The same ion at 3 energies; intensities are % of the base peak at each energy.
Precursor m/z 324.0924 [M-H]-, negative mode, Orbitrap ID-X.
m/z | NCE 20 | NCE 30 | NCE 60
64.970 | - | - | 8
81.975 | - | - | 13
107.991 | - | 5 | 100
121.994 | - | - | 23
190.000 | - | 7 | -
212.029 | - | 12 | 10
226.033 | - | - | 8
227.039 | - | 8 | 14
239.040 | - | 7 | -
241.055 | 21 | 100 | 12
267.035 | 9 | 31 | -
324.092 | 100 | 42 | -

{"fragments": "267.035 C13H7N4OS-; 241.055 C12H9N4S-; 227.039 C11H7N4S-; 212.029 C11H6N3S-", "formula": "C16H15N5OS", "smiles": "O=C(CNc1nc(-c2ccccn2)nc2sccc12)NC1CC1"}
